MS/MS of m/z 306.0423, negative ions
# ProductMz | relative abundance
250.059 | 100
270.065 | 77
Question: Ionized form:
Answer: [M+Cl]-
Question: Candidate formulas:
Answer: C10H6FN9 (-0.4 ppm), C12H9F4N3 (-1.3 ppm), C7H15FN3O5P (-1.6 ppm), C9H13N5O3S (-3.7 ppm), C9H10FN5O4 (+4.5 ppm); 14 CHNOPSFCl formulas within 5 ppm
Question: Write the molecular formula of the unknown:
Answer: C12H9F4N3
Question: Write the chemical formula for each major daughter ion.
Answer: 270.065 C12H8F4N3-; 250.059 C12H7F3N3-
Question: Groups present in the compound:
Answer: benzene ring, pyrimidine, trifluoromethyl, aryl fluoride
Question: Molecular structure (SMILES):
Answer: n1cnc(NC2CC2C(F)(F)F)c2cc(F)ccc12
Question: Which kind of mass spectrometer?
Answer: Orbitrap ID-X
Question: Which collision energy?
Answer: 20% (normalized)
